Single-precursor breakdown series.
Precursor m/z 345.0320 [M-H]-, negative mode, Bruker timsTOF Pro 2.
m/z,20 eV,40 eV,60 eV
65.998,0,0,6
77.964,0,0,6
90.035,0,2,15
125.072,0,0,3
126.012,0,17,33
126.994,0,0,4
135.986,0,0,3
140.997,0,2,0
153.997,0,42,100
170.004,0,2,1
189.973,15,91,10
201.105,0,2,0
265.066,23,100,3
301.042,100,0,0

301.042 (C12H14ClN2O3S-) dominates at low energy and 153.997 (C6H4NO2S-) at high energy.
{"fragments": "301.042 C12H14ClN2O3S-; 265.066 C12H13N2O3S-; 189.973 C6H5ClNO2S-; 153.997 C6H4NO2S-", "formula": "C13H15ClN2O5S", "smiles": "CC1(CNS(=O)(=O)c2ccc(C(=O)O)c(Cl)c2)CCC(=O)N1"}
